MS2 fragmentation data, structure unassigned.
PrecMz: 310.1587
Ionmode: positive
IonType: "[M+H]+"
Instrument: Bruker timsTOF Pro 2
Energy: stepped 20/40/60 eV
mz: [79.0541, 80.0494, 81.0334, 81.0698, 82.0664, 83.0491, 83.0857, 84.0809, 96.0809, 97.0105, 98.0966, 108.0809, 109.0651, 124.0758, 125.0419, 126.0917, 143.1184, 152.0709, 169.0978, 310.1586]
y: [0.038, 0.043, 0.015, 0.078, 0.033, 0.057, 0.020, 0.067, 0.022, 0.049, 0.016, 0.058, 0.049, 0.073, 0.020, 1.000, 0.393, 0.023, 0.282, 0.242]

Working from [M+H]+: M = 310.1587 - 1.0073 = 309.1514 Da.
Formula: C15H23N3O2S, +1.1 ppm, RDBE 6 (one of 27 candidates at 10 ppm).
Diagnostic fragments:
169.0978 C8H13N2O2+, loss of C7H11NS
143.1184 C7H15N2O+, loss of C8H9NOS
126.0917 C7H12NO+, loss of C8H12N2OS
124.0758 C7H10NO+, loss of C8H14N2OS
108.0809 C7H10N+, loss of C8H14N2O2S
84.0809 C5H10N+, loss of C10H14N2O2S; tetrahydropyridinium (piperidine type)
81.0698 C6H9+, loss of C9H15N3O2S
Q: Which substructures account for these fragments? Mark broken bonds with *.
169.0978 *C(=O)N1CCCC(CC(N)=O)C1
143.1184 *N1CCCC(CC(N)=O)C1
84.0809 *C1CCCN(*)C1
Result: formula C15H23N3O2S, SMILES CC(CNC(=O)N1CCCC(CC(N)=O)C1)c1ccsc1
